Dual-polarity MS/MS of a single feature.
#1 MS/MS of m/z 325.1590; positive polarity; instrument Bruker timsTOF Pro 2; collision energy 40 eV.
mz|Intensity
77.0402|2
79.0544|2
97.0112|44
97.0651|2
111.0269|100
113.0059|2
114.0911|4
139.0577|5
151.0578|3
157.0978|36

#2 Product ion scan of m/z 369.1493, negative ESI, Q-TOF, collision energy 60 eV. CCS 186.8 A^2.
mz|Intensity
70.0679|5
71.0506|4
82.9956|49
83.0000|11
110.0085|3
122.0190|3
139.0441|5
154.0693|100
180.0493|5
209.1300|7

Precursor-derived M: 324.1517 from 325.1590 as [M+H]+, 324.1511 from 369.1493 as [M+HCOO]-.
formula	C16H24N2O3S
fragments	from the [M+HCOO]- precursor, 209.1300 C11H17N2O2-; 180.0493 C9H10NOS-; 154.0693 C8H12NS-; 82.9956 C4H3S-; 70.0679 C4H8N-
smiles	CC(C)(CO)C(NC(=O)NC1CC2CCC1O2)c1cccs1
